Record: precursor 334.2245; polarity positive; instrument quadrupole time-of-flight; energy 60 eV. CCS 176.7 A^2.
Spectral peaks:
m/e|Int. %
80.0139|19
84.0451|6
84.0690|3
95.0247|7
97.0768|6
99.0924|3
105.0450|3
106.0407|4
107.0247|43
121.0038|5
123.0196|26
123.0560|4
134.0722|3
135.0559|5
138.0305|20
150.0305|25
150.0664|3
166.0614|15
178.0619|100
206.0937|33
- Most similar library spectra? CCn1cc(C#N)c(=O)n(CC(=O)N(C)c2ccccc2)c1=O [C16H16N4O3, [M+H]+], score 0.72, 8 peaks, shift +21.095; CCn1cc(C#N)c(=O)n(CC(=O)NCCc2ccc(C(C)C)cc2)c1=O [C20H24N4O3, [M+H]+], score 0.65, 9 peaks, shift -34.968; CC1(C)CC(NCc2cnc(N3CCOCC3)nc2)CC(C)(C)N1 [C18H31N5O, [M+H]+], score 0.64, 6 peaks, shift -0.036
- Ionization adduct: [M+H]+
- Which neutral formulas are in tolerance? C17H27N5O2 (+2.2 ppm), C16H32ClN3O2 (-3.2 ppm), C14H31N5O2S (-7.9 ppm), C12H25F2N9 (-8.6 ppm); 13 CHNOPSFCl formulas within 10 ppm
- Elemental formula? C17H27N5O2
- Key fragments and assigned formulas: 206.0937 C10H12N3O2+, 178.0619 C8H8N3O2+, 107.0247 C5H3N2O+
- Detected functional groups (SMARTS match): tertiary amine, nitrile, piperazine, pyrimidine
- Top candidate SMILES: CCn1cc(C#N)c(=O)n(CCCN2CCN(C(C)C)CC2)c1=O
- Which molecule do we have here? 1-ethyl-2,4-dioxo-3-{3-[4-(propan-2-yl)piperazin-1-yl]propyl}-1,2,3,4-tetrahydropyrimidine-5-carbonitrile
